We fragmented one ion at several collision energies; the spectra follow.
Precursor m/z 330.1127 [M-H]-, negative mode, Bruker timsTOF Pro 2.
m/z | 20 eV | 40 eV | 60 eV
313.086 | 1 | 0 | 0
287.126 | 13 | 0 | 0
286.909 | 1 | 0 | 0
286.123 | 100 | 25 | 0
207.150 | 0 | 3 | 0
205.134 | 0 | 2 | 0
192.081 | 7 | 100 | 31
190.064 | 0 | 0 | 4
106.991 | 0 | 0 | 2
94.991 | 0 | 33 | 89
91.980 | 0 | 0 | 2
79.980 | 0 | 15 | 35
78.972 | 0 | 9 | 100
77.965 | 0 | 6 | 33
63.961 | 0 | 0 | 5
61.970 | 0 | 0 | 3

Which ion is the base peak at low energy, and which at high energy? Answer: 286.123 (C12H20N3O3S-) and 78.972 (HNO2S-), respectively.
- Determine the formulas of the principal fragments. 286.123 C12H20N3O3S-, 192.081 C6H14N3O2S-, 94.991 H3N2O2S-, 79.980 H2NO2S-, 78.972 HNO2S-, 77.965 NO2S-
- What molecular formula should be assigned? C13H21N3O5S
- Translate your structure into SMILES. NS(=O)(=O)NCC1CCCN(C(=O)C2(C(=O)O)CC=CC2)C1
